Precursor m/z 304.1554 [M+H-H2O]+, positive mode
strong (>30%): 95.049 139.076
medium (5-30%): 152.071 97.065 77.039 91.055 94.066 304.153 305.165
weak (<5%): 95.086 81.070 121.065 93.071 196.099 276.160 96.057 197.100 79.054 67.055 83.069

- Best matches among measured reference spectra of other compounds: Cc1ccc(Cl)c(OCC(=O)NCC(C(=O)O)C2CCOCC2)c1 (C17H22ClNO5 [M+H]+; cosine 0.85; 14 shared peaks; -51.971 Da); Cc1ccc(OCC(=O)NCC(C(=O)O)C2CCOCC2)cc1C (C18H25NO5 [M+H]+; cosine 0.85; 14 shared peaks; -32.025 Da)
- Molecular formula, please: C17H23NO5
- Assign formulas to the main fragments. 152.071 C8H10NO2+; 139.076 C8H11O2+; 97.065 C6H9O+; 95.086 C7H11+; 95.049 C6H7O+; 94.066 C6H8N+; 91.055 C7H7+; 77.039 C6H5+
- Annotation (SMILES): Cc1ccccc1OCC(=O)NCC(C(=O)O)C1CCOCC1
- Instrument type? Bruker timsTOF Pro 2
- Energy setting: 20/40/60 eV combined
- Collision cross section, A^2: 177.5
